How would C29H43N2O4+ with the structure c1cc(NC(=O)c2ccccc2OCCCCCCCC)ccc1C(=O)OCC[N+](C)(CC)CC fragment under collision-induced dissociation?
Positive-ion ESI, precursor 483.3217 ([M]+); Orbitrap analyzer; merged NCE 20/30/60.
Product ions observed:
**high** 396.2170 121.0283 165.0547 483.3216 107.0489
**mid** 119.0490 69.0696 55.0540 131.0490 145.0647 164.0707 91.0539
